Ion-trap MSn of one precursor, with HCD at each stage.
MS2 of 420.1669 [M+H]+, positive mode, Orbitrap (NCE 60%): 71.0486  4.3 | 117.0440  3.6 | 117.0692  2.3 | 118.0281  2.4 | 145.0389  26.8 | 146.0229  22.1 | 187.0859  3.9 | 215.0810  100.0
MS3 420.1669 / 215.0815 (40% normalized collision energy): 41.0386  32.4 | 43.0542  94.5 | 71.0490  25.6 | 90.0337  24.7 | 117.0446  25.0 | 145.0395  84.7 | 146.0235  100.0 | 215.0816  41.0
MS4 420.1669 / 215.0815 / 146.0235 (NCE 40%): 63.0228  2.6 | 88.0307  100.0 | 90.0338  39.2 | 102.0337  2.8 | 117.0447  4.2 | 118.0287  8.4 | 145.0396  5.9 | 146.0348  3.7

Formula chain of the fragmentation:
C22H22N5O4+, minus C10H11N3O2 gives C12H11N2O2+
1. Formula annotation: C22H21N5O4
2. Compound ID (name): N-{[5-(PHENOXYMETHYL)-1,2,4-OXADIAZOL-3-YL]METHYL}-4-[5-(PROPAN-2-YL)-1,2,4-OXADIAZOL-3-YL]BENZAMIDE
3. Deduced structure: CC(C)c1nc(-c2ccc(C(=O)NCc3noc(COc4ccccc4)n3)cc2)no1
